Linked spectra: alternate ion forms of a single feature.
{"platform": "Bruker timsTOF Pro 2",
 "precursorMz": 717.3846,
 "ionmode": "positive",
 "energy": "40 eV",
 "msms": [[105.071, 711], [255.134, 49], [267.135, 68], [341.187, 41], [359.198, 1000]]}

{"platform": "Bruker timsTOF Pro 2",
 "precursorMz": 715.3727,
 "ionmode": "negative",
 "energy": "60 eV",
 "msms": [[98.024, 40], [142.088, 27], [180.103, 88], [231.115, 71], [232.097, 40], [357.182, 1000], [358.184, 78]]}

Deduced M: 358.1887 from 717.3846 as [2M+H]+, 358.1900 from 715.3727 as [2M-H]-.
Formula: C20H26N2O4
Fragments: from the [2M-H]- precursor, 357.182 C20H25N2O4-, 232.097 C13H14NO3-, 231.115 C13H15N2O2-, 180.103 C10H14NO2-, 98.024 C4H4NO2-
Smiles: O=C1CC(C(=O)NC2CCC(C(=O)O)CC2)CN1Cc1ccc(C)cc1
